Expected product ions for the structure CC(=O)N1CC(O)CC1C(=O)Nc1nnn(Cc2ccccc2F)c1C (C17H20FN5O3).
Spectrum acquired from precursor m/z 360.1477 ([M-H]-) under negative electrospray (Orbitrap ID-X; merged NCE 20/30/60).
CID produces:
100.0399:24[C4H6NO2-] 116.0501:100 157.0765:26[C10H9N2-] 211.0870:39 213.0827:40 231.0932:24 290.1306:24[C15H17FN3O2-] 360.1472:55[C17H19FN5O3-]
